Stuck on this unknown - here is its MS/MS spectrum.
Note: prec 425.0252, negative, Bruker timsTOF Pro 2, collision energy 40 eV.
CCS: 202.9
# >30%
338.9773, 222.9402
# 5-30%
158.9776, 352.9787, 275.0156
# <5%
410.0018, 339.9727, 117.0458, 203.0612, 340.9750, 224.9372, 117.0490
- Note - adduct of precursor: [M-H]-
- Which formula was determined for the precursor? C17H15Cl2N4O3S-
- Which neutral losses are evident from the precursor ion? CH3 (a methyl radical) to 410.0018
- What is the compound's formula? C17H16Cl2N4O3S
- What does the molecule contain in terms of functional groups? aniline nitrogen, sulfonamide, benzene ring, aryl chloride
- What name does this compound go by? 3,5-dichloro-N-{4-[5-(dimethylamino)-1,3,4-oxadiazol-2-yl]phenyl}-4-methylbenzene-1-sulfonamide
- Structural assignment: Cc1c(Cl)cc(S(=O)(=O)Nc2ccc(-c3nnc(N(C)C)o3)cc2)cc1Cl
